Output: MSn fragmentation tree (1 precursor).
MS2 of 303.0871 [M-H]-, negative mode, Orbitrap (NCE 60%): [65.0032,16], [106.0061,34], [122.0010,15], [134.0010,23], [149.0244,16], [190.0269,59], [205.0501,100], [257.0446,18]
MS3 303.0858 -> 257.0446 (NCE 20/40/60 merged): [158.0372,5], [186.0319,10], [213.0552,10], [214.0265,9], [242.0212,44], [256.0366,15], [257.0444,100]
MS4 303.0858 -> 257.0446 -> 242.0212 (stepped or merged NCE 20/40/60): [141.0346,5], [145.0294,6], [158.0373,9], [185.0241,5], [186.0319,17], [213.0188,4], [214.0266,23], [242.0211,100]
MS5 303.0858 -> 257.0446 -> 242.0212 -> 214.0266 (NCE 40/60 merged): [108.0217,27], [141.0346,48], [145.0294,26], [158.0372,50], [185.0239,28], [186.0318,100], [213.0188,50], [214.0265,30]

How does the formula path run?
C16H15O6- -(C2H6O)-> C14H9O5- -(CH3)-> C13H6O5- -(CO)-> C12H6O4-
Formula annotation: C16H16O6. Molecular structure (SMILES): COC1=CC(=O)CC(C)C12Oc1cc(OC)cc(O)c1C2=O.
